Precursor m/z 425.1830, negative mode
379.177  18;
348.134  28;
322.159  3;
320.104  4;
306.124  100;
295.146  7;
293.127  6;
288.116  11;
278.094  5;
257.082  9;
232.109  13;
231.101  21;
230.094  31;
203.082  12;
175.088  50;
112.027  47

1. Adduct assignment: [M+HCOO]-
2. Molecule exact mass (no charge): 380.1848
3. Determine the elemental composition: C21H24N4O3
4. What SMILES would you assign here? CNC(=O)CN(Cc1ccccc1)C(=O)c1ccc2c(c1)NC(=O)CCN2C
5. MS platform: Bruker timsTOF Pro 2
6. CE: 40 eV
7. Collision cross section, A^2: 205.0
